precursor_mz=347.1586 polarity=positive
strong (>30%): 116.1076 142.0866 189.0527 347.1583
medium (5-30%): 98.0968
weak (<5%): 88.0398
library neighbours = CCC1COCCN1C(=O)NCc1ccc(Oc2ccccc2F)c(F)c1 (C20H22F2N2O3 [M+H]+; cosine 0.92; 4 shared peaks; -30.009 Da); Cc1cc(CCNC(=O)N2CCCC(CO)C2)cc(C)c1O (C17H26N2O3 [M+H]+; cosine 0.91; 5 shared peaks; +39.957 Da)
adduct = [M+H]+
neutral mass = 346.1504
candidate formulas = C16H21F3N2O3 (+2.6 ppm), C9H27ClN8S2 (+7.1 ppm), C24H23Cl (+7.2 ppm), C14H29F2O3PS (-8.6 ppm); 67 CHNOPSFCl formulas within 10 ppm
formula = C16H21F3N2O3
fragments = 189.0527 C9H8F3O+, 142.0866 C7H12NO2+, 116.1076 C6H14NO+, 98.0968 C6H12N+
name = 3-(hydroxymethyl)-N-[2,2,2-trifluoro-1-(4-methoxyphenyl)ethyl]piperidine-1-carboxamide
smiles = COc1ccc(C(NC(=O)N2CCCC(CO)C2)C(F)(F)F)cc1
instrument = Bruker timsTOF Pro 2
collision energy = 20 eV
ccs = 175.3
